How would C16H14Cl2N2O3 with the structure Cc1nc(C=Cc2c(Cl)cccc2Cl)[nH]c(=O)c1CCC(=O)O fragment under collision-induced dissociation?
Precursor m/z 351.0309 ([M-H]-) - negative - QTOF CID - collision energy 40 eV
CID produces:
333.0203/0.20 <C16H11Cl2N2O2->
307.0402/1.00 <C15H13Cl2N2O->
305.0251/0.28 <C15H11Cl2N2O->
282.0186/0.03 <C15H7ClN2O2->
161.0715/0.04 <C9H9N2O->
Collision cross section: 186.1
